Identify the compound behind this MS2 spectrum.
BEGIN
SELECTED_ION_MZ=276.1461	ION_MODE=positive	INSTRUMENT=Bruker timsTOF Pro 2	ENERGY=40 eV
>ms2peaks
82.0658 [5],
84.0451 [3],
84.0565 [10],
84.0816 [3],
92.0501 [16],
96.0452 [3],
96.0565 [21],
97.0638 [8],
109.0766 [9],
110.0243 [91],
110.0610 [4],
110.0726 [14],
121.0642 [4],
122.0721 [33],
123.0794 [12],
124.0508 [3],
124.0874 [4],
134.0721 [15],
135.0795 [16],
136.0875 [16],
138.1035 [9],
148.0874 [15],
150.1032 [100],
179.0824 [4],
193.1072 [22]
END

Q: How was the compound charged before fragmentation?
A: [M+H]+
Q: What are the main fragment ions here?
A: 150.1032 C8H12N3+; 122.0721 C6H8N3+; 110.0243 C5H4NO2+
Q: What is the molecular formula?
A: C13H17N5O2
Q: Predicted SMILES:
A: C1CCCC(c2n[nH]c(C)n2)N1C(=O)c1cc(C)on1
